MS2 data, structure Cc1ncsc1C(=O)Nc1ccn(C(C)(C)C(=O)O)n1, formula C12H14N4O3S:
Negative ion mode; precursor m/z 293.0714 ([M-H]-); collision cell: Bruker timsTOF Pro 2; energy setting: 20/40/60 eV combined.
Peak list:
(70.9953, 128)
(98.0060, 83) [C4H4NS-]
(107.0600, 29) [C6H7N2-]
(108.0194, 333) [C4H2N3O-]
(141.0124, 999) [C5H5N2OS-]
(166.0078, 37)
(207.0344, 282) [C8H7N4OS-]
(249.0807, 73) [C11H13N4OS-]
(293.0708, 413) [C12H13N4O3S-]
Ion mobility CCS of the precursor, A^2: 184.8
